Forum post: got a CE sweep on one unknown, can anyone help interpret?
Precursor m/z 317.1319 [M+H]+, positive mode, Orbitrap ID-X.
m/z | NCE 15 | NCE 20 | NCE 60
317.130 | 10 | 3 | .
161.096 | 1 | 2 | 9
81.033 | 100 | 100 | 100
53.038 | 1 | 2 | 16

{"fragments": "81.033 C5H5O+, 53.038 C4H5+", "formula": "C17H20N2O2S", "smiles": "S=C(NCc1ccco1)NC(=O)c1ccc(C(C)(C)C)cc1"}
